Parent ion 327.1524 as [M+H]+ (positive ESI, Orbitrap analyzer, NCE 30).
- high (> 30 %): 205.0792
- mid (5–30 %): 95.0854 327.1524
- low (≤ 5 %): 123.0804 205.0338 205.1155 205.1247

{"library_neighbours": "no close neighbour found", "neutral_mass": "326.1453", "formula": "C19H22N2OS", "fragments": "205.0792 C11H13N2S+; 95.0854 C7H11+", "smiles": "CCc1ccc(-c2csc(NC(=O)C3CC4CCC3C4)n2)cc1", "name": "N-[4-(4-ethylphenyl)-1,3-thiazol-2-yl]bicyclo[2.2.1]heptane-2-carboxamide"}
